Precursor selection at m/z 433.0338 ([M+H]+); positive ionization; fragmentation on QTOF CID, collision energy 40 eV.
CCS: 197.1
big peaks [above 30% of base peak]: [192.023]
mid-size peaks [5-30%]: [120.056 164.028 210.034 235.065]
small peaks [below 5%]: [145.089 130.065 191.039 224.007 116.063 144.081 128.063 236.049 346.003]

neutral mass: 432.0256
formula: C18H17BrN4O2S
precursor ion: C18H18BrN4O2S+
fragments: 235.065 C10H11N4OS+; 224.007 C10H11BrN+; 192.023 C8H6N3OS+; 191.039 C8H7N4S+; 164.028 C7H6N3S+; 145.089 C10H11N+; 130.065 C9H8N+
smiles: Cn1cc(-c2nc(C(=O)N3CCOC(c4ccc(Br)cc4)C3)cs2)cn1
